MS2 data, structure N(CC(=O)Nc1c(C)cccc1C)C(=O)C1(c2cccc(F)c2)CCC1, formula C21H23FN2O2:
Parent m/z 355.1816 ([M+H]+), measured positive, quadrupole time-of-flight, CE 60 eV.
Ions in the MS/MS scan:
101.0389  62 <C8H5+>; 109.0452  999 <C7H6F+>; 121.0450  240 <C8H6F+>; 122.0966  67 <C8H12N+>; 129.0696  100 <C10H9+>; 134.0529  131 <C9H7F+>; 147.0613  84 <C10H8F+>; 149.0767  518 <C10H10F+>
CCS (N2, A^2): 184.5
